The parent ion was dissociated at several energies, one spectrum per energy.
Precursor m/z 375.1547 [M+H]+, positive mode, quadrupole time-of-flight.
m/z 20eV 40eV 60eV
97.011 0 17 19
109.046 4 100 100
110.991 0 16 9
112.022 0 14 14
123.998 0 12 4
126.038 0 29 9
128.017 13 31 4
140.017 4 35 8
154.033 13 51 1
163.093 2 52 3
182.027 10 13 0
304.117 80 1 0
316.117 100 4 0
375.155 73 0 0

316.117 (C18H19FNOS+) rules the low-energy spectrum, and 109.046 (C7H6F+) rules the high-energy one.
- Label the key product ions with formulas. 316.117 C18H19FNOS+, 304.117 C17H19FNOS+, 182.027 C8H8NO2S+, 163.093 C11H12F+, 109.046 C7H6F+
- Provide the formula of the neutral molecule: C20H23FN2O2S
- Structure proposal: CC(=O)NCc1ccc(C(=O)NCC2(c3ccc(F)cc3)CCCC2)s1
